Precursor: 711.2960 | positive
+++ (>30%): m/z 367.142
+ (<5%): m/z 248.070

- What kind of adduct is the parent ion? [2M+Na]+
- What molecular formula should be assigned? C22H20N2O2
- Structure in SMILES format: O=C(Cc1cccc2ccccc12)NCC(=O)N1CCc2ccccc21
- Instrument: Bruker timsTOF Pro 2
- Which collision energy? 60 eV
- Collision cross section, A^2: 258.5
